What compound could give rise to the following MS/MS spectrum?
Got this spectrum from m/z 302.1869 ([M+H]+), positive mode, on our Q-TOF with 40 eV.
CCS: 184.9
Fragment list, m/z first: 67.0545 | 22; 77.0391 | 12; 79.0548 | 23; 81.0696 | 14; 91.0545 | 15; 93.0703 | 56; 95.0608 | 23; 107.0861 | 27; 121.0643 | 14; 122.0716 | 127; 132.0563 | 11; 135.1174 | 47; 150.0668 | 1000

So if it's [M+H]+, the molecule itself is 302.1869 - 1.0073 = 301.1796 Da.
Of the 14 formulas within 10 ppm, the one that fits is C17H23N3O2 (+2.0 ppm, RDBE 8).
Sub-formulas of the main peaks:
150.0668 C7H8N3O+, loss of C10H16O
135.1174 C10H15+, loss of C7H9N3O2
122.0716 C6H8N3+, loss of C11H16O2
93.0703 C7H9+, loss of C10H15N3O2
Portions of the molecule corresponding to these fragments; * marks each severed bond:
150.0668 *N1CC(=O)Nc2cnccc21
We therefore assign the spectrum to c1nccc2c1NC(=O)CN2C(=O)CCCC1CCCCC1, a compound of formula C17H23N3O2.
